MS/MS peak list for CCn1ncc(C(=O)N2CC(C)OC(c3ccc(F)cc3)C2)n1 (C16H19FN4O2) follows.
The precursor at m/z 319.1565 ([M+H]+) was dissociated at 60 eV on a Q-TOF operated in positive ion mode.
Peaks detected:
**Intense (> 30 %)** 96.020; 124.052
**Moderate (5–30 %)** 103.055; 109.045 [C7H6F+]; 146.053 [C10H7F+]; 148.057 [C9H7FN+]
**Faint (≤ 5 %)** 69.009; 77.039 [C6H5+]; 101.039 [C8H5+]; 115.055; 121.046 [C8H6F+]; 123.062 [C8H8F+]; 133.046 [C9H6F+]; 135.049 [C8H6FN+]; 136.057 [C8H7FN+]; 161.064 [C10H8FN+]
Collision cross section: 176.8
